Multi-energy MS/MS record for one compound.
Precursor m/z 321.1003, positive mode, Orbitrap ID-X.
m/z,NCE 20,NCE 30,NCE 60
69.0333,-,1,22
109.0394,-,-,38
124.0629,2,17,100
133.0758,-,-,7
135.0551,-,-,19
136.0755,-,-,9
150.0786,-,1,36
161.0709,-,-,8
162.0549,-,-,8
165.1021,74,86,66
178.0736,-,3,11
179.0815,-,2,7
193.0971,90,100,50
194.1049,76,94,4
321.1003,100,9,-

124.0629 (C6H8N2O+) becomes the base peak at high energy, while 321.1003 (C16H18ClN2O3+) holds that role at low energy.
{"adduct": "[M+H]+", "fragments": "194.1049 C10H14N2O2+, 193.0971 C10H13N2O2+, 178.0736 C9H10N2O2+, 165.1021 C9H13N2O+, 150.0786 C8H10N2O+, 135.0551 C7H7N2O+, 124.0629 C6H8N2O+, 109.0394 C5H5N2O+", "formula": "C16H17ClN2O3", "smiles": "COc1ccc(NC(=O)C(C)(C)Oc2ccc(Cl)cc2)cn1"}
